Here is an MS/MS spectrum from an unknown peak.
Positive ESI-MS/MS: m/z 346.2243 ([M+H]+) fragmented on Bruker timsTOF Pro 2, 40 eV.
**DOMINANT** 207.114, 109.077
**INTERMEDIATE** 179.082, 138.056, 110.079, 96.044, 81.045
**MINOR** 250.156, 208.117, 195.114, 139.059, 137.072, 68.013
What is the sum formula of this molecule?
C18H27N5O2
Predicted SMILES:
CCc1noc(C)c1C(=O)N1CCCN(Cc2nccn2CC)CC1
